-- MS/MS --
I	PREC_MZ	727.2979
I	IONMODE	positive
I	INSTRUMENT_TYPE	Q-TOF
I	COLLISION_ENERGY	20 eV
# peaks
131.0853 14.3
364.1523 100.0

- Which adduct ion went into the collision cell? [2M+H]+
- MolecularFormula: C20H20F3NO2
- Which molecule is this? N-[cyclopropyl(phenyl)methyl]-4-[(2,2,2-trifluoroethoxy)methyl]benzamide
- Give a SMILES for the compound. O=C(NC(c1ccccc1)C1CC1)c1ccc(COCC(F)(F)F)cc1
